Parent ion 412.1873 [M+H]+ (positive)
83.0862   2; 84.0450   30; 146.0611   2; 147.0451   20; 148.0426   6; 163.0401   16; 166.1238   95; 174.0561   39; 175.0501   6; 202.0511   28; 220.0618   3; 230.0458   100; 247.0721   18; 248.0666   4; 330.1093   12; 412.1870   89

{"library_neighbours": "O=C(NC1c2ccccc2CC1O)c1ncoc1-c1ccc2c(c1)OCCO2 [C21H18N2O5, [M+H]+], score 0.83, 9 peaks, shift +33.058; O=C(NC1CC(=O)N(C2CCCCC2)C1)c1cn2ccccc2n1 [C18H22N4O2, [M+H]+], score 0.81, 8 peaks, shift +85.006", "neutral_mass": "411.1794", "formula": "C22H25N3O5", "fragments": "230.0458 C12H8NO4+; 174.0561 C10H8NO2+; 166.1238 C10H16NO+", "smiles": "O=C(NC1CC(=O)N(C2CCCCC2)C1)c1ncoc1-c1ccc2c(c1)OCCO2", "instrument": "Bruker timsTOF Pro 2", "collision_energy": "20/40/60 eV combined", "ccs": "201.1"}
